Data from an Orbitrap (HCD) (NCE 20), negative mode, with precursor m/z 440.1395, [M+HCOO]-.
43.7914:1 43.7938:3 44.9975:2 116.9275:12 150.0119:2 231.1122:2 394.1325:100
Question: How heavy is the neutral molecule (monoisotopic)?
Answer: 395.1416
Question: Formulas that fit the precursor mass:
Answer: C20H21N5O2S (-0.8 ppm), C20H27ClNO3P (-1.0 ppm), C20H18F5N3 (-2.0 ppm), C15H24F2N3O5P (-2.2 ppm); 60 CHNOPSFCl formulas within 5 ppm
Question: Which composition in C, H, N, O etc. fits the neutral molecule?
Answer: C20H21N5O2S
Question: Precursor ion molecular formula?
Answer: C21H22N5O4S-
Question: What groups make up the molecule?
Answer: amide, benzene ring, pyridine, piperidine, thiazole
Question: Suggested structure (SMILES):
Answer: O=C(CNC(=O)c1ccccc1)NC1CCN(c2nc3cccnc3s2)CC1
